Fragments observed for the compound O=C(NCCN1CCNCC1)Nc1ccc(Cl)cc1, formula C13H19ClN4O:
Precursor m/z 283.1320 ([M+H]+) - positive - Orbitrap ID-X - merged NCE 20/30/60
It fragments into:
m/z 44.0493 intensidad 43
m/z 84.0804 intensidad 5
m/z 113.1072 intensidad 26
m/z 126.0102 intensidad 14
m/z 130.1339 intensidad 57
m/z 156.1132 intensidad 13
m/z 197.0477 intensidad 100
m/z 283.1326 intensidad 47
